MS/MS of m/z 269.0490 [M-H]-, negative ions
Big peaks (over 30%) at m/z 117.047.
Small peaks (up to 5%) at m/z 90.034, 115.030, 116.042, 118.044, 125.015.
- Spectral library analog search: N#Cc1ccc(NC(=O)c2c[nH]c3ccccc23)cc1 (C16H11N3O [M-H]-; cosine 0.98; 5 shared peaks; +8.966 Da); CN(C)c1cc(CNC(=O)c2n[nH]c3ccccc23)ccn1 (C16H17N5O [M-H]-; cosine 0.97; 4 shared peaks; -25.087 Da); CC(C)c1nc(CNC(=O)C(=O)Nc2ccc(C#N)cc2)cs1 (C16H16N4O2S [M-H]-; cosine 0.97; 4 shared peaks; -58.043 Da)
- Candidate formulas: C15H11ClN2O (+1.1 ppm), C13H10N4OS (-4.6 ppm), C7H9F3N4O4 (-4.9 ppm); 34 CHNOPSFCl formulas within 10 ppm
- Anyone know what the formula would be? C15H11ClN2O
- Assigned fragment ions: 125.015 C8HN2-, 117.047 C7H5N2-, 90.034 C6H4N-
- Which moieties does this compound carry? amide, nitrile, benzene ring, aryl chloride
- Which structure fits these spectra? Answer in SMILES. c1cc(Cl)ccc1CC(=O)Nc1ccc(C#N)cc1
- Compound: 2-(4-chlorophenyl)-N-(4-cyanophenyl)acetamide
- Instrument: Bruker timsTOF Pro 2
- Energy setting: 60 eV
- CCS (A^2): 164.2
